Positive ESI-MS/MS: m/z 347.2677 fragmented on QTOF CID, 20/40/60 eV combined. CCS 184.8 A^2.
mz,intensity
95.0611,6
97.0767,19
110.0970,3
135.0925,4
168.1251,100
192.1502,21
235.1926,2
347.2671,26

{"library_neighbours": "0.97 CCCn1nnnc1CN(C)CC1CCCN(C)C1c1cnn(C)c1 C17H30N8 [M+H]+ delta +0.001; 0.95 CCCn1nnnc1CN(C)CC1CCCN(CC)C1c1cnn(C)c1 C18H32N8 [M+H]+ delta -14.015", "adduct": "[M+H]+", "formula": "C17H30N8", "groups": "tertiary amine, piperidine, pyrazole", "smiles": "CC(C)n1nnnc1CN(C)CC1CCCN(C)C1c1cnn(C)c1"}
